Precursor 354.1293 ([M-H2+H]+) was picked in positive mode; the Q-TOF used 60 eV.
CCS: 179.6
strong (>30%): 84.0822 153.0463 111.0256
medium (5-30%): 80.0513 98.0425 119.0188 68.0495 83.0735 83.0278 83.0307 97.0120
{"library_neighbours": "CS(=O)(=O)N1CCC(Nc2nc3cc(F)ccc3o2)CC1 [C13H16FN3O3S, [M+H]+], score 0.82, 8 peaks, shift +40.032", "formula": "C16H22FN3O3S", "precursor_ion": "C16H21FN3O3S+", "groups": "sulfonamide; benzene ring; piperidine; aryl fluoride", "smiles": "C(C(C)C)S(=O)(=O)N1CCC(Nc2nc3cc(F)ccc3o2)CC1", "name": "5-fluoro-N-[1-(2-methylpropanesulfonyl)piperidin-4-yl]-1,3-benzoxazol-2-amine"}
